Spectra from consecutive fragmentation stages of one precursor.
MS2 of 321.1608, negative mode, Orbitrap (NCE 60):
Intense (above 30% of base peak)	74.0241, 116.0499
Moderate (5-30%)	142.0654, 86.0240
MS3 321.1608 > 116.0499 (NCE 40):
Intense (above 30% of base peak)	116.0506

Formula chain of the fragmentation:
C20H21N2O2- -(C12H15NO2)-> C8H6N-
Which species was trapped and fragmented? [M-H]-
Deduce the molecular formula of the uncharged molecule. C20H22N2O2
What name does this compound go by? N-(2-phenylpropyl)tryptophan
Compound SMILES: CC(CNC(Cc1c[nH]c2ccccc12)C(=O)O)c1ccccc1
